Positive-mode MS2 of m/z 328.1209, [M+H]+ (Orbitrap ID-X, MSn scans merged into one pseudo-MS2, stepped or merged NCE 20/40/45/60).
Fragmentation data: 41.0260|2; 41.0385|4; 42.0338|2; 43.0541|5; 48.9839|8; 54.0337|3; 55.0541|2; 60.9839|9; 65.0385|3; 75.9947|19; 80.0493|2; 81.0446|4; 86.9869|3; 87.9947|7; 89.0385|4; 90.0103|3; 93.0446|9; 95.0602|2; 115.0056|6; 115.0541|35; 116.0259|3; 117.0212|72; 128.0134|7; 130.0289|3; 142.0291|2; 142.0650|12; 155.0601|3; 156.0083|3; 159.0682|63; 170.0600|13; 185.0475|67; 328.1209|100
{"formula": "C18H18ClN3O", "fragments": "185.0475 C8H10ClN2O+, 159.0682 C7H12ClN2+, 117.0212 C4H6ClN2+", "smiles": "Cn1nc(CCC)c(Cl)c1C(=O)Nc1cccc2ccccc12"}
